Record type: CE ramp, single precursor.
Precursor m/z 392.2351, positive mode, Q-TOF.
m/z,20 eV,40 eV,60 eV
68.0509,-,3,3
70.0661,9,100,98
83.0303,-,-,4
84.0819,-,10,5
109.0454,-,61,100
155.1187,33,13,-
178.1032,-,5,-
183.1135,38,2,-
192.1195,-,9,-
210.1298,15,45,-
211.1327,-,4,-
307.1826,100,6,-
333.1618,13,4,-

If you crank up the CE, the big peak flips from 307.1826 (C17H24FN2O2+) to 109.0454 (C7H6F+).
Question: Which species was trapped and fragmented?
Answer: [M+H]+
Question: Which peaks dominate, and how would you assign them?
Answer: 333.1618 C18H22FN2O3+; 307.1826 C17H24FN2O2+; 210.1298 C12H17FNO+; 155.1187 C8H15N2O+; 109.0454 C7H6F+; 84.0819 C5H10N+; 70.0661 C4H8N+
Question: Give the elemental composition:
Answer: C21H30FN3O3
Question: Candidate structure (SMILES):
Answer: C1CN(C(=O)C2CCCN2C(=O)NC(C)C)CCC1OCc1ccc(F)cc1
